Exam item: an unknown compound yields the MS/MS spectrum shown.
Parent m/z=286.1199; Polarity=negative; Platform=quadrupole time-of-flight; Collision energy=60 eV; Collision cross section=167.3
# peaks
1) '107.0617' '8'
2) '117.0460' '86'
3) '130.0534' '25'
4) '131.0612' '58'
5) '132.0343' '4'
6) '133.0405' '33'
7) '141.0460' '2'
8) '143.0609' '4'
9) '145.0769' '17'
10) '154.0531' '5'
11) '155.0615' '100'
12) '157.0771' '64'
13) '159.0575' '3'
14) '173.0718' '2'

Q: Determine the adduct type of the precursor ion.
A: [M-H]-
Q: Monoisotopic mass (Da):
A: 287.1270
Q: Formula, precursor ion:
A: C15H16N3O3-
Q: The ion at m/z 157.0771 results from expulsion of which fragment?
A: C5H7NO3
Q: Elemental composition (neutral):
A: C15H17N3O3
Q: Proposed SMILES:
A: O=C1CCC(C(=O)Nc2ccccc2N2CCCC2=O)N1
